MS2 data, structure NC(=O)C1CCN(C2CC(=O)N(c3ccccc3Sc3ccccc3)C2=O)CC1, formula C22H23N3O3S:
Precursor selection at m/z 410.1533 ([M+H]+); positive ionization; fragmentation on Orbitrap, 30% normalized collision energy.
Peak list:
strong (>30%): 181.0971 393.1265
medium (5-30%): 136.0755 164.0704 365.1309
weak (<5%): 311.0860 410.1530
